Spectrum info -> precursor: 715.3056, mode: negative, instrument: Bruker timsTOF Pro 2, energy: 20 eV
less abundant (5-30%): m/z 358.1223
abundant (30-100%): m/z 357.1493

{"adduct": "[2M-H]-", "neutral_mass": "358.1562", "formula": "C16H26N2O5S"}
